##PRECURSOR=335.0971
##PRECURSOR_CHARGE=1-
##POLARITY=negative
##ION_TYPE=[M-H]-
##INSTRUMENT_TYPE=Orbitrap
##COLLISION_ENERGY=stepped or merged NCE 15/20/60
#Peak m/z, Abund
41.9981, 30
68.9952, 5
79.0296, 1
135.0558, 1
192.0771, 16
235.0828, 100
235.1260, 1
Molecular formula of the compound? C12H15F3N4O4
Q: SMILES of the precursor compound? Cn1c(=O)cc(N2CCC(NC(=O)OCC(F)(F)F)C2)[nH]c1=O
